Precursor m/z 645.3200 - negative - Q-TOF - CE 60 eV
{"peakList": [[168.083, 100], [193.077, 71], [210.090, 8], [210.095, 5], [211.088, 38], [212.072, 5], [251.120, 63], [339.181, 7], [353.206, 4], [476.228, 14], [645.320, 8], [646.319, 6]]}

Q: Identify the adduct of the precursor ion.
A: [2M-H]-
Q: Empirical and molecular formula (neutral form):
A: C19H21N3O2
Q: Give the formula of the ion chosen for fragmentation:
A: C38H41N6O4-
Q: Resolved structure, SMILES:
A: O=C(NC1COC2(CNC2)C1)c1ccccc1Nc1ccccc1
